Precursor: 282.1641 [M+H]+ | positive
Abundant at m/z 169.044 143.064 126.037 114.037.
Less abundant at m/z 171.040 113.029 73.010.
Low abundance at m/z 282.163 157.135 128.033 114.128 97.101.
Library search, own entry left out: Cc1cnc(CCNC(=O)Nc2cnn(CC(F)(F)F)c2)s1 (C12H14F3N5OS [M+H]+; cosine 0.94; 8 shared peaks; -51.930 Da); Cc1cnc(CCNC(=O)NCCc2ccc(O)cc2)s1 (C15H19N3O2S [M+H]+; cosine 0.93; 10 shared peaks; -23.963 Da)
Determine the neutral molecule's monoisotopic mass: 281.1562
Formula: C14H23N3OS
Connectivity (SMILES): CCCC1(CNC(=O)NCCc2ncc(C)s2)CC1
Identify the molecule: 1-[2-(5-methyl-1,3-thiazol-2-yl)ethyl]-3-[(1-propylcyclopropyl)methyl]urea
Instrument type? Bruker timsTOF Pro 2
CE: stepped 20/40/60 eV
Collision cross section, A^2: 171.4
